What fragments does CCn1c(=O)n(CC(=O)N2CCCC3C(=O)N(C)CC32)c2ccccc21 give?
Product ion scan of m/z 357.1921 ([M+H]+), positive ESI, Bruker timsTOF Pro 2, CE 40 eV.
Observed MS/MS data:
119.061   5 / 147.056   7 / 175.087   100
Ion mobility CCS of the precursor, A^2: 187.9
